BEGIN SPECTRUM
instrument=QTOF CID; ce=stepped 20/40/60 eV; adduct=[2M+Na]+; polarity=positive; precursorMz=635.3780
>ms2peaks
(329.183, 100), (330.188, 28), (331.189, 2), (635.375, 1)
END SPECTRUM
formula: C17H26N2O3
